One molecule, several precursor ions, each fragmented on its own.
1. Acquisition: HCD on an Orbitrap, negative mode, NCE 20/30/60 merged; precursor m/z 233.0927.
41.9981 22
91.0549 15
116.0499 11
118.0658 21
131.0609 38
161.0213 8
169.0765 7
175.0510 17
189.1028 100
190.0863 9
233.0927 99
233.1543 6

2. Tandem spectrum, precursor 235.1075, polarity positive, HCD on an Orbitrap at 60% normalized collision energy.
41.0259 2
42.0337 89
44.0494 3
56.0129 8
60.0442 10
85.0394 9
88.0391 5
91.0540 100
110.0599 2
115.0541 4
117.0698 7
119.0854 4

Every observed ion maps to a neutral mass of 234.1000 from 233.0927 as [M-H]-; 234.1002 from 235.1075 as [M+H]+.
{"formula": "C12H14N2O3", "fragments": "from the [M-H]- precursor, 189.1028 C11H13N2O-, 175.0510 C9H7N2O2-, 131.0609 C8H7N2-, 118.0658 C8H8N-, 41.9981 CNO-", "smiles": "O=C(O)CN1CCC(c2ccccc2)NC1=O"}
